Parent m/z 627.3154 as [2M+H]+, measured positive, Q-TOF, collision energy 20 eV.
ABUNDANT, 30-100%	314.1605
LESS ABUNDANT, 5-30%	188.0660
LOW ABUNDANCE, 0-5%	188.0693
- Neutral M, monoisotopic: 313.1539
- Based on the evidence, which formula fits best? C16H19N5O2
- Which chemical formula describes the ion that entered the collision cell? C32H39N10O4+
- Which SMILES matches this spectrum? Cc1nnc(C(C)NC(=O)c2ccccc2N2CCCC2=O)[nH]1
